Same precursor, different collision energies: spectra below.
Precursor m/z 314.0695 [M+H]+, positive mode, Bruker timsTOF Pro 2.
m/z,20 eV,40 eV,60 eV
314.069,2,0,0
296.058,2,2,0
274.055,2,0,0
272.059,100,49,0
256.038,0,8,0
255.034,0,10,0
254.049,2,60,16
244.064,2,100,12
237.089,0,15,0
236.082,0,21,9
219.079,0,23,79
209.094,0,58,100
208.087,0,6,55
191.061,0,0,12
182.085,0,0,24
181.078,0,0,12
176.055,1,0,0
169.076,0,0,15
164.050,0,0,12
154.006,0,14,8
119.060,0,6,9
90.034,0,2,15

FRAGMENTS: 272.059 C14H11ClN3O+; 254.049 C14H9ClN3+; 244.064 C13H11ClN3+; 236.082 C14H10N3O+; 208.087 C13H10N3+; 191.061 C13H7N2+; 154.006 C7H5ClNO+; 90.034 C6H4N+
FORMULA: C16H12ClN3O2
SMILES: CC(=O)Nc1cc(Cl)ccc1-c1nc2ccccc2nc1O
NAME: N-[5-chloro-2-(3-hydroxyquinoxalin-2-yl)phenyl]acetamide
